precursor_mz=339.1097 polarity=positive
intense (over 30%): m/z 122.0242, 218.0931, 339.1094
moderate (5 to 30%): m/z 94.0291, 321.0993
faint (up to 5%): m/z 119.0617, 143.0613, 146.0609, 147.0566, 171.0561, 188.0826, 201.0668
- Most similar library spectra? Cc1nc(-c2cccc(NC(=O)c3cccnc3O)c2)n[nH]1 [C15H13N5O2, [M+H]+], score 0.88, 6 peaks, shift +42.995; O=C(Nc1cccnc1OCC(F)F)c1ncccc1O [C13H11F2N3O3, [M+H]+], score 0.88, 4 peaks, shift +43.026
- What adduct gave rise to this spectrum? [M+H]+
- Chemical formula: C17H14N4O4
- Formula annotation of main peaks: 321.0993 C17H13N4O3+; 218.0931 C11H12N3O2+; 201.0668 C11H9N2O2+; 188.0826 C10H10N3O+; 171.0561 C10H7N2O+; 143.0613 C9H7N2+; 122.0242 C6H4NO2+; 94.0291 C5H4NO+
- Resolved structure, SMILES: Cc1[nH]nc(NC(=O)c2cccnc2O)c1-c1ccc2c(c1)OCO2
- Instrument: Bruker timsTOF Pro 2
- Which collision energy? stepped 20/40/60 eV
- Collision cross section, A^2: 179.3
